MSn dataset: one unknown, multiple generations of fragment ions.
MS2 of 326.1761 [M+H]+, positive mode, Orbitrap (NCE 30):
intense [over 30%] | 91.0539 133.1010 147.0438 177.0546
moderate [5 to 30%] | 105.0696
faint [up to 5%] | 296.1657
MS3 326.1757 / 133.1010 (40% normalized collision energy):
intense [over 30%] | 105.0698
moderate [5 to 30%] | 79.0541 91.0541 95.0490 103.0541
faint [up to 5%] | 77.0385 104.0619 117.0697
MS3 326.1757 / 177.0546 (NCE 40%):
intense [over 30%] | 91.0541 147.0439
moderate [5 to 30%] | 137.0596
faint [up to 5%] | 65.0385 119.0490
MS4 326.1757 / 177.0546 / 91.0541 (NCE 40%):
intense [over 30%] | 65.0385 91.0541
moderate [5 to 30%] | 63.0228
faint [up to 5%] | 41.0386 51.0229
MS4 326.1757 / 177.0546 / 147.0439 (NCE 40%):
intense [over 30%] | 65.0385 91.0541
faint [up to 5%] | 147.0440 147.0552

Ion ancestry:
C20H24NO3+, minus C10H11NO3 gives C10H13+
C20H24NO3+, minus C10H15N gives C10H9O3+, minus C3H2O3 gives C7H7+
C20H24NO3+, minus C10H15N gives C10H9O3+, minus CH2O gives C9H7O2+
FORMULA: C20H23NO3
SMILES: CCc1ccc(CCNC(=O)c2ccc(C3(O)COC3)cc2)cc1
